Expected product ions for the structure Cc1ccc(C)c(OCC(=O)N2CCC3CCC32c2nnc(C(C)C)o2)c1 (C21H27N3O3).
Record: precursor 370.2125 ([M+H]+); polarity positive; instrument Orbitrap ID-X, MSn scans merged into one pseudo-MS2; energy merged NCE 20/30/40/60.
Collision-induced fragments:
large [>30%]: 77.0385 [C6H5+], 79.0542 [C6H7+], 93.0447 [C5H5N2+], 94.0525 [C5H6N2+], 95.0491, 96.0807 [C6H10N+], 103.0542 [C8H7+], 105.0698 [C8H9+], 123.0804 [C8H11O+], 135.0803 [C9H11O+], 150.1025 [C8H12N3+], 151.0502, 191.1179 [C11H15N2O+], 220.1082 [C11H14N3O2+], 220.1446 [C12H18N3O+] | medium [5-30%]: 43.0543 [C3H7+], 51.0229 [C4H3+], 56.0131 [C2H2NO+], 121.0760 [C7H9N2+], 122.0838 [C7H10N2+]
